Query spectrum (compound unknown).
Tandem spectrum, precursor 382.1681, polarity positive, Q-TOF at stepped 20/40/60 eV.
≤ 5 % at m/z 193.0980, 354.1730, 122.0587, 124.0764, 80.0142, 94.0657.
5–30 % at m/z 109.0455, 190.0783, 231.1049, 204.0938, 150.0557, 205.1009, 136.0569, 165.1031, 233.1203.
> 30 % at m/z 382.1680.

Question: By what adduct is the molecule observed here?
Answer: [M+H]+
Question: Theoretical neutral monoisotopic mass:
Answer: 381.1601
Question: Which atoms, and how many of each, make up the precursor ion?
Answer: C20H21FN5O2+
Question: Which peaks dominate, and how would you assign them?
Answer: 354.1730 C19H21FN5O+; 233.1203 C12H14FN4+; 231.1049 C12H12FN4+; 204.0938 C11H11FN3+; 193.0980 C10H13N2O2+; 190.0783 C10H9FN3+; 150.0557 C8H8NO2+; 109.0455 C7H6F+
Question: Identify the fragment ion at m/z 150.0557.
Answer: C8H8NO2+
Question: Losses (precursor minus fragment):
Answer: CO (carbon monoxide) to 354.1730
Question: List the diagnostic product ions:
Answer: 109.0455 = fluorobenzyl
Question: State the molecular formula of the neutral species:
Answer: C20H20FN5O2
Question: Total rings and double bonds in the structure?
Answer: 13
Question: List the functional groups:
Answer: amide, benzene ring, aryl fluoride
Question: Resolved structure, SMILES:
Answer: n1nc2n(c1Cc1ccccc1F)CCN(C(=O)c1onc3c1CCCC3)C2
